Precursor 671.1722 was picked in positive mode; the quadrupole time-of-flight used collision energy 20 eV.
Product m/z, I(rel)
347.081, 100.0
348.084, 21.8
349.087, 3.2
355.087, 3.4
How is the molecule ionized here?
[2M+Na]+
Neutral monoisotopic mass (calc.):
324.0910
Provide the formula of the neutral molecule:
C18H13FN2O3
